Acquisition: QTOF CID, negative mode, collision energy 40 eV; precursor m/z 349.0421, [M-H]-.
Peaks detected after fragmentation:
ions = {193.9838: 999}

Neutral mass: 350.0492
Proposed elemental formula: C16H15ClN2O3S
Exercise: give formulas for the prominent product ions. 193.9838 C9H5ClNS-
Lost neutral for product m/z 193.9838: C7H9NO3
Anyone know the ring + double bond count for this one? 10
State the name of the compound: 1-[2-(3-chlorophenyl)-1,3-thiazole-4-carbonyl]-3-methylpyrrolidine-3-carboxylic acid
SMILES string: n1c(C(=O)N2CCC(C)(C(=O)O)C2)csc1-c1cccc(Cl)c1
